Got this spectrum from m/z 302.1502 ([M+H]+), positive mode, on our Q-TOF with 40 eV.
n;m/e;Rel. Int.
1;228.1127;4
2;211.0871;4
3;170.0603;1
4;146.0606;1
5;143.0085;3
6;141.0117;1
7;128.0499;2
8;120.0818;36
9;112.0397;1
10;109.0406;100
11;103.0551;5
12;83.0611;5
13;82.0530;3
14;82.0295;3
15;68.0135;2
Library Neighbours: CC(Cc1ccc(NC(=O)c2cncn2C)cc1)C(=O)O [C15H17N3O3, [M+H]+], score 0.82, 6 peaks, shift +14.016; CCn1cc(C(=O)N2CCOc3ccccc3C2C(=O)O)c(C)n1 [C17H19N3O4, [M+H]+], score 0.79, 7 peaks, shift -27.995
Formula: C16H19N3O3
Smiles: CCOC(=O)C(Cc1ccccc1)NC(=O)c1cn[nH]c1C
